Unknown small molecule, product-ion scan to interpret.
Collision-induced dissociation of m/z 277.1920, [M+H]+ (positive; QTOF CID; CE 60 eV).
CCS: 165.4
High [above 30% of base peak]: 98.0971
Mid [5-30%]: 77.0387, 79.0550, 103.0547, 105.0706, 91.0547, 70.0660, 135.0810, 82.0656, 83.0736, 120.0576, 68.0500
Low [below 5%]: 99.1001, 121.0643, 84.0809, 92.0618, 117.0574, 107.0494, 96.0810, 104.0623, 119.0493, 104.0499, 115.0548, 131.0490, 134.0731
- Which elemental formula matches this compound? C16H24N2O2
- Resolved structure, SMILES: CCN(CC(=O)NCCc1cccc(OC)c1)C1CC1
